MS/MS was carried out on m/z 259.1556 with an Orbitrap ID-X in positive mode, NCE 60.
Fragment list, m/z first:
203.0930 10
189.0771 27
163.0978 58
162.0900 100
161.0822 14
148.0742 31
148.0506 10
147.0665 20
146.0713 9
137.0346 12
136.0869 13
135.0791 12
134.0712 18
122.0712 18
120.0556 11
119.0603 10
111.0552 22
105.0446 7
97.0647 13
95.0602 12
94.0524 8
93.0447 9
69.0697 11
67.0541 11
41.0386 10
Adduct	[M+H]+
Precursor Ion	C14H19N4O+
Fragments	189.0771 C9H9N4O+; 163.0978 C8H11N4+; 162.0900 C8H10N4+; 148.0742 C7H8N4+; 147.0665 C7H7N4+
Formula	C14H18N4O
Rdbe	8
Smiles	Cc1nn(C)c2ncc(NC(=O)C3CC3(C)C)cc12
